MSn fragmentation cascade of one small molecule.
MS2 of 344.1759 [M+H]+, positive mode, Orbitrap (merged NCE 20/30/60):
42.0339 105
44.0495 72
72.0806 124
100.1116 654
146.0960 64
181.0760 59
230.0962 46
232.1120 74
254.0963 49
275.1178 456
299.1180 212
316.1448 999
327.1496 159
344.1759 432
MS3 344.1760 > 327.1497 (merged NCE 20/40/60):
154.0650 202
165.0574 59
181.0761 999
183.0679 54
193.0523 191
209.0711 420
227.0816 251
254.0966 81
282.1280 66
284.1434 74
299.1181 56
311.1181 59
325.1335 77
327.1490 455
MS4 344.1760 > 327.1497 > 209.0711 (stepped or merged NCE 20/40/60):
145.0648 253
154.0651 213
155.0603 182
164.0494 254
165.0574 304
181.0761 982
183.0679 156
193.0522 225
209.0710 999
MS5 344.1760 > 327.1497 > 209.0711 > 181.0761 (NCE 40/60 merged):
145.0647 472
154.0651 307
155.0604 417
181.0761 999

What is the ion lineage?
C22H22N3O+ -(H3N)-> C22H19N2O+ -(C9H10)-> C13H9N2O+ -(CO)-> C12H9N2+
Q: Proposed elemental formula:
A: C22H21N3O
Q: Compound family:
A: Organoheterocyclic compounds > Pyridines and derivatives > Phenylpyridines
Q: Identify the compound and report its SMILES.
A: NC(=O)c1cnc(-c2ccc(C3(N)CCC3)cc2)c(-c2ccccc2)c1
Q: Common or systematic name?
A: AZD-26
